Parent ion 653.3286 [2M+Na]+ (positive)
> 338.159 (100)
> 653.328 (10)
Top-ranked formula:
C16H21N5O2
Instrument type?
Bruker timsTOF Pro 2
Collision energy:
20 eV
CCS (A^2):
248.0
